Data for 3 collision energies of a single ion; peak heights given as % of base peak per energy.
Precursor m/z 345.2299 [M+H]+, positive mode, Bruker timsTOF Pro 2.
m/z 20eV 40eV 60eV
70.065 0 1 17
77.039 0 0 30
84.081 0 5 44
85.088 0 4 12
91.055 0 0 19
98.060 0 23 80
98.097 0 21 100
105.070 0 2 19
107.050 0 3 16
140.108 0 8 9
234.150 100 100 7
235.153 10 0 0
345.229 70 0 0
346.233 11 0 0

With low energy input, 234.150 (C14H20NO2+) is the prominent product ion; with high energy input, 98.097 (C6H12N+) is.
Question: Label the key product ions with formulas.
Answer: 234.150 C14H20NO2+; 107.050 C7H7O+; 105.070 C8H9+; 98.097 C6H12N+; 98.060 C5H8NO+; 91.055 C7H7+; 84.081 C5H10N+; 77.039 C6H5+
Question: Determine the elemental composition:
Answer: C19H28N4O2
Question: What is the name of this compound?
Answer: 2,2-dimethyl-6-(phenoxymethyl)-4-{[1-(propan-2-yl)-1H-1,2,4-triazol-5-yl]methyl}morpholine
Question: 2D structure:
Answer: CC(C)n1ncnc1CN1CC(COc2ccccc2)OC(C)(C)C1
